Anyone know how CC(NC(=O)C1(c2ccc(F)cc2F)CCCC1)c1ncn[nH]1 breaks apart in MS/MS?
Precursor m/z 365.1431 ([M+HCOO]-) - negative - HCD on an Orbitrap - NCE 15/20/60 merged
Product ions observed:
Big peaks (above 30% of base peak): 94.0406, 204.0826, 299.1307, 319.1376. Mid-size peaks (5-30%): 177.0721. Small peaks (below 5%): 41.9982, 121.0521, 194.0538, 297.1530.
